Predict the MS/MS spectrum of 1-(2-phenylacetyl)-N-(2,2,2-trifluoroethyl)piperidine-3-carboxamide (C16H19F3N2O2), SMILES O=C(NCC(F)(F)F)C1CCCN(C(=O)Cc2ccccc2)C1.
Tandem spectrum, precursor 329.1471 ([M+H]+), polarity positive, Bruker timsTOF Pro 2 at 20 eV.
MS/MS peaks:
S, 30-100%: 211.106 230.118 329.147
M, 5-30%: 84.081 112.076 202.123
W, 0-5%: 91.054
Ion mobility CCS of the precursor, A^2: 167.2
